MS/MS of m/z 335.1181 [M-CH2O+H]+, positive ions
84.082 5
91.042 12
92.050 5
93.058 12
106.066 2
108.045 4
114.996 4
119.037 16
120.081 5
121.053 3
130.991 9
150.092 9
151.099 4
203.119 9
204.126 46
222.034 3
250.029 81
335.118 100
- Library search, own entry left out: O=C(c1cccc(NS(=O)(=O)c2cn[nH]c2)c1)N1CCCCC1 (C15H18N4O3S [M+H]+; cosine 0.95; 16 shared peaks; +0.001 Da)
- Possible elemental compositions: C8H20Cl2F2N10 (-1.0 ppm), C17H16N8S (-1.3 ppm), C16H20N4O4S (+2.4 ppm), C19H16F4N2O (+4.2 ppm); 111 CHNOPSFCl formulas within 10 ppm
- What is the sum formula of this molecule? C16H20N4O4S
- Which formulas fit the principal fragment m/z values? 250.029 C10H8N3O3S+, 93.058 C6H7N+, 91.042 C6H5N+
- Tentative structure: CC(C)c1nnc(NS(=O)(=O)c2ccc3c(c2)C(C)(C)CC(=O)N3)o1
- Instrument: Bruker timsTOF Pro 2
- Collision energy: stepped 20/40/60 eV
- Collision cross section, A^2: 179.5
